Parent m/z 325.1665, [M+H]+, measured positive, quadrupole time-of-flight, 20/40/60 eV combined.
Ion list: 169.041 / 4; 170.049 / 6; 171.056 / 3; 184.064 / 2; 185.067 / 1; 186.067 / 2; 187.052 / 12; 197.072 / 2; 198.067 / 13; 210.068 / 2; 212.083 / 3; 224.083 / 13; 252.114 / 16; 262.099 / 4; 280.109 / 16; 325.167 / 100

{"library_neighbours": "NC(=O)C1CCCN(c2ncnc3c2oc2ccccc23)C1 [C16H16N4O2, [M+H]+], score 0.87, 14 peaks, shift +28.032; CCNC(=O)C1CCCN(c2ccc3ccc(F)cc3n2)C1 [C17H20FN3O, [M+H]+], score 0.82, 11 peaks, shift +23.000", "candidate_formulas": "C18H20N4O2 (+1.8 ppm), C17H25ClN2O2 (-3.8 ppm), C13H18F2N8 (-9.3 ppm); 33 CHNOPSFCl formulas within 10 ppm", "formula": "C18H20N4O2", "fragments": "280.109 C16H14N3O2+; 262.099 C16H12N3O+; 252.114 C15H14N3O+; 224.083 C13H10N3O+; 198.067 C11H8N3O+; 171.056 C10H7N2O+; 170.049 C10H6N2O+; 169.041 C10H5N2O+", "smiles": "CN(C)C(=O)C1CCN(c2ncnc3c2oc2ccccc23)CC1"}
